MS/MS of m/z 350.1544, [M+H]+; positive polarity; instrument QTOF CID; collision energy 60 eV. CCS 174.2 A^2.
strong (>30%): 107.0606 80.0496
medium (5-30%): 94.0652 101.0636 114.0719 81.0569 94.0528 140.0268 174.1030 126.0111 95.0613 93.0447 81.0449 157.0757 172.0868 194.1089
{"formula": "C17H21ClFN5", "smiles": "CN(Cc1ccc(Cl)cn1)CC1CC(F)CN1Cc1ncccn1"}
